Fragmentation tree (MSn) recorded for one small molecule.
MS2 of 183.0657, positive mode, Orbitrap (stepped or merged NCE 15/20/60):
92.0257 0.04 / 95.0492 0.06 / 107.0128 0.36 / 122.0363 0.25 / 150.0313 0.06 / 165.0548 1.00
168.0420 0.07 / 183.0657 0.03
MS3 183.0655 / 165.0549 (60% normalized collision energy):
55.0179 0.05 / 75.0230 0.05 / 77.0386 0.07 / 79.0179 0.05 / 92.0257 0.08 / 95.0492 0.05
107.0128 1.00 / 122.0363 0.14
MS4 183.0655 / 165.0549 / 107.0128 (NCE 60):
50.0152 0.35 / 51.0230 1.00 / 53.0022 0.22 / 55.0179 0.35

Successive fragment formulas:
C9H11O4+, minus H2O gives C9H9O3+, minus C3H6O gives C6H3O2+
Q: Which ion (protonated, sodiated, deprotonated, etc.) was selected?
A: [M+H]+
Q: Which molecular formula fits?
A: C9H10O4
Q: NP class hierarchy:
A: Shikimates and Phenylpropanoids > Phenolic acids (C6-C1) > Simple phenolic acids
Q: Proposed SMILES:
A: COc1cccc(OC)c1C(=O)O
Q: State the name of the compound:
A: 2,6-DIMETHOXYBENZOIC ACID
Q: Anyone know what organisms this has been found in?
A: Molineria capitulata, Curculigo orchioides
